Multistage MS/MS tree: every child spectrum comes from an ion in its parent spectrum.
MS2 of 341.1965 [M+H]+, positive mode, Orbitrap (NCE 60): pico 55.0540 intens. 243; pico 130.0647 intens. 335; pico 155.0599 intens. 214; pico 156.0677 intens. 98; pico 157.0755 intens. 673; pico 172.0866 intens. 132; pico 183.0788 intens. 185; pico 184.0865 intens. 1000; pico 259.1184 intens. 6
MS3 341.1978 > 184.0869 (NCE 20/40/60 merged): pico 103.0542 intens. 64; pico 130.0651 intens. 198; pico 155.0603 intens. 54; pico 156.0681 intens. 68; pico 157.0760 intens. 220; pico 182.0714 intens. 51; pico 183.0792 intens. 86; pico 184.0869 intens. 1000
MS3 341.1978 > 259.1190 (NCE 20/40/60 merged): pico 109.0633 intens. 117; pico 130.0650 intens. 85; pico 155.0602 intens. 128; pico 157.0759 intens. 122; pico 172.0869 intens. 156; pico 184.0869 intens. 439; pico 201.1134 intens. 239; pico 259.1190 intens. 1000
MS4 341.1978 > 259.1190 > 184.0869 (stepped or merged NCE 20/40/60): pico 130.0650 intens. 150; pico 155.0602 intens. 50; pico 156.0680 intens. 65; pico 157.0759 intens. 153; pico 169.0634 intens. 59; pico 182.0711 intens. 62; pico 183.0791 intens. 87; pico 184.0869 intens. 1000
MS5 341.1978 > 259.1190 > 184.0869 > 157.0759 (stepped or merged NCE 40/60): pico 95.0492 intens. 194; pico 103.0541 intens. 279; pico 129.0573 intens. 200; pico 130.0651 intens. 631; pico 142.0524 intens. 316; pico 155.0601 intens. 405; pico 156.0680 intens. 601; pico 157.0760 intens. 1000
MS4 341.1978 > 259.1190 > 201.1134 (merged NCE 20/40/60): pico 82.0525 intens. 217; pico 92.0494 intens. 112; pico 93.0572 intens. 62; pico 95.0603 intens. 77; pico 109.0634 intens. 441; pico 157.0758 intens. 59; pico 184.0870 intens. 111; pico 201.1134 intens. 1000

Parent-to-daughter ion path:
C19H25N4O2+ -(C8H15NO2)-> C11H10N3+
C19H25N4O2+ -(C6H10)-> C13H15N4O2+ -(C2H5NO2)-> C11H10N3+ -(CHN)-> C10H9N2+
C19H25N4O2+ -(C6H10)-> C13H15N4O2+ -(C2H2O2)-> C11H13N4+
- MolecularFormula: C19H24N4O2
- What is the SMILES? O=C(COC1CCCCC1)N1CCc2[nH]cnc2C1c1cccnc1
